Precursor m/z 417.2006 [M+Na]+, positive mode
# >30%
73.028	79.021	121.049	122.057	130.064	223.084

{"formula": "C21H26N6O2", "smiles": "c1cccc(C2=NN(C(=O)CCC(=O)N3CCCC(Cn4ccnn4)C3)CC2)c1", "instrument": "Orbitrap ID-X", "collision_energy": "NCE 60%"}
